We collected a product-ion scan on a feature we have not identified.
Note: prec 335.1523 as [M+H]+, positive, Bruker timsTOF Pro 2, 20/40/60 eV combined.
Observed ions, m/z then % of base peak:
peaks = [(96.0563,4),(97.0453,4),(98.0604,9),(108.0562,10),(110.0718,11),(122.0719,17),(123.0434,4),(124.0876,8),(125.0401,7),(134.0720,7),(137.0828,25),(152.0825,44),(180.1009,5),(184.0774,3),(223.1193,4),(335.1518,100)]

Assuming [M+H]+, subtracting the adduct gives 335.1523 - 1.0073 = 334.1450 Da for the neutral.
Elemental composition C16H19FN4O3 (+2.7 ppm, RDBE 9), picked from 54 formulas within 10 ppm.
How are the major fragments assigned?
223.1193 C10H15N4O2+, loss of C6H5FO
180.1009 C10H14NO2+, loss of C6H6FN3O
125.0401 C7H6FO+, loss of C9H14N4O2
123.0434 C7H7O2+, loss of C9H13FN4O
110.0718 C5H8N3+, loss of C11H12FNO3
98.0604 C5H8NO+, loss of C11H12FN3O2
97.0453 C6H6F+, loss of C10H14N4O3
Likely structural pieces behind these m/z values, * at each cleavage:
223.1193 *CC(=O)N(C)CC1OCCC1c1ncn[nH]1
180.1009 *CN(C)C(=O)COc1ccccc1*
125.0401 *COc1ccccc1F
110.0718 *CCC(*)c1ncn[nH]1
These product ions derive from O1CCC(c2ncn[nH]2)C1CN(C)C(=O)COc1ccccc1F, molecular formula C16H19FN4O3.
